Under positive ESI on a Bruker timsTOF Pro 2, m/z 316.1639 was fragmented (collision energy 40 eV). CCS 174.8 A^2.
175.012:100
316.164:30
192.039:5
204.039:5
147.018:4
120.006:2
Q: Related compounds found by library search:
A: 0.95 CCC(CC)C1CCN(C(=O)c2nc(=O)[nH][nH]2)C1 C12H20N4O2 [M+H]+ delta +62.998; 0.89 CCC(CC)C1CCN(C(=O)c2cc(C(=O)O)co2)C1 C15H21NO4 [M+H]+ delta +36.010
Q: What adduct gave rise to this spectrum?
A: [M+H]+
Q: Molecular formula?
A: C15H20F3N3O
Q: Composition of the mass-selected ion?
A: C15H21F3N3O+
Q: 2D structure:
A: CC(C)(C)C1CCCN(C(=O)c2cnc(C(F)(F)F)nc2)C1
Q: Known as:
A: 5-(3-tert-butylpiperidine-1-carbonyl)-2-(trifluoromethyl)pyrimidine
